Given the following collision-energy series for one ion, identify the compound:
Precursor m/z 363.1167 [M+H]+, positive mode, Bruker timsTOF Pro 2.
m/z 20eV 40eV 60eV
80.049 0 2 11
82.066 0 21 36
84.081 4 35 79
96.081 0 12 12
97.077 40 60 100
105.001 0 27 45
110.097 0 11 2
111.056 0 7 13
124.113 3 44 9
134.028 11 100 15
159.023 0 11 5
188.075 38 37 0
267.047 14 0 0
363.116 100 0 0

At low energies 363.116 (C13H23N4O4S2+) dominates the spectrum; 97.077 (C5H9N2+) does so at high energies.
- What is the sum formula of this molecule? C13H22N4O4S2
- What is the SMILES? c1(C)cnn(C)c1S(=O)(=O)NC1CCCN(S(=O)(=O)C2CC2)C1
